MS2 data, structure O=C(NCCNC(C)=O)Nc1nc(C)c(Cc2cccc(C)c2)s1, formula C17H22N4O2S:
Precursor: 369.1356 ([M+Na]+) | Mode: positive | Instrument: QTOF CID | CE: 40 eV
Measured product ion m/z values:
s (>30%):
151.0480 [C5H8N2NaO2+]
m (5-30%):
81.0690 125.0697 [C4H10N2NaO+] 161.1319
w (<5%):
96.0825 125.0721 147.1196 172.9795 242.0578 301.0711
